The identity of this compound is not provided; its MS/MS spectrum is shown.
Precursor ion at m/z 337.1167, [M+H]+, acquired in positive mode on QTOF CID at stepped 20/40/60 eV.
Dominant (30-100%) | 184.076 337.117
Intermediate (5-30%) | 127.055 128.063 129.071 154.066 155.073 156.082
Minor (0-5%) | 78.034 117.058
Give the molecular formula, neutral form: C17H15F3N2O2. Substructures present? amide, alcohol, benzene ring, pyridine, pyrrolidine, trifluoromethyl. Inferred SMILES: O=C(c1cncc(-c2ccccc2)c1)N1CCC(O)(C(F)(F)F)C1.
